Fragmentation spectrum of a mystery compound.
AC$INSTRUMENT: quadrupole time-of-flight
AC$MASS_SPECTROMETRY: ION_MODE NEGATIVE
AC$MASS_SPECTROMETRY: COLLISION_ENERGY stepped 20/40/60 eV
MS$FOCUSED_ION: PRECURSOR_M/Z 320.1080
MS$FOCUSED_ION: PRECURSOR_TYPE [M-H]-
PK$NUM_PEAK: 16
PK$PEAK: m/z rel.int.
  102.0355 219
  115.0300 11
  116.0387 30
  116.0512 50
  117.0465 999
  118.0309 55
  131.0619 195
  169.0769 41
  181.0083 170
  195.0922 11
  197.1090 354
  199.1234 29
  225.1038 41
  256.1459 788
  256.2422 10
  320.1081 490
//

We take [M-H]-, so the intact neutral weighs 320.1080 + 1.0073 = 321.1153 Da.
Formula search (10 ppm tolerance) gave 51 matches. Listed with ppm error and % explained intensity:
C15H19N3O3S +1.8 ppm, 100%
C12H20FN3O4S -1.8 ppm, 98%
C13H24NO4PS -3.4 ppm, 100%
C11H23F3NO2PS +4.2 ppm, 99%
C9H20N7O2PS +5.0 ppm, 100%
Candidate C15H19N3O3S preferred (+1.8 ppm, RDBE 8); candidates such as C13H24NO4PS achieve the same coverage only with more heteroatom kinds.
Which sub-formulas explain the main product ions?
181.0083 C7H5N2O2S-, loss of C8H13NO
102.0355 C7H4N-, loss of C8H14N2O3S
Substructures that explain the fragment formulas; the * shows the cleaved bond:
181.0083 *NS(=O)(=O)c1ccc(C#N)cc1
102.0355 *c1ccc(C#N)cc1
Best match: CNC(=O)C1(NS(=O)(=O)c2ccc(C#N)cc2)CCCCC1 [C15H19N3O3S]
